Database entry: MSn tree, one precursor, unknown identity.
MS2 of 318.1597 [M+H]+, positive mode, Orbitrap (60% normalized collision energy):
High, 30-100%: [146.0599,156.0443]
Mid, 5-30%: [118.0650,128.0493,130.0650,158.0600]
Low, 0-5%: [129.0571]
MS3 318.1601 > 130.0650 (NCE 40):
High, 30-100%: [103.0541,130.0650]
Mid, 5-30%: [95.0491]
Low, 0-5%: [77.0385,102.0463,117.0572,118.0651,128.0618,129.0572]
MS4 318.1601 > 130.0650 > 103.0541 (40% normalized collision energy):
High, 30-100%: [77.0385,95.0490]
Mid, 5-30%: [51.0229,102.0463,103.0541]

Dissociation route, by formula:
C20H20N3O+ -(C11H12N2O)-> C9H8N+ -(CHN)-> C8H7+
Question: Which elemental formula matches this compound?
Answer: C20H19N3O
Question: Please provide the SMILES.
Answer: O=C(c1cncc2ccccc12)N1CCN(c2ccccc2)CC1
